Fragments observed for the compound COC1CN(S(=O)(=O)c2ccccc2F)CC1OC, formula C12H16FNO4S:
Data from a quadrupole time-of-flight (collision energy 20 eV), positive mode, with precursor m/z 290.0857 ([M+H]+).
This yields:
+++ [over 30%]: 98.061 [C5H8NO+] 158.992 [C6H4FO2S+] 226.034 [C10H9FNO2S+] 258.060 [C11H13FNO3S+]. ++ [5 to 30%]: 83.037 [C4H5NO+] 290.086 [C12H17FNO4S+]. + [up to 5%]: 95.030 [C6H4F+] 142.997 [C6H4FOS+] 175.023 191.018.
CCS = 154.2
